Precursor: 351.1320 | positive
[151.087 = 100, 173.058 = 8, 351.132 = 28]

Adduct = [M+H]+
Formula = C18H17F3N2O2
Smiles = CC1CN(C(=O)C(C)c2ccccc2C(F)(F)F)c2cccnc2O1
Instrument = Orbitrap ID-X
Collision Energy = 20% (normalized)
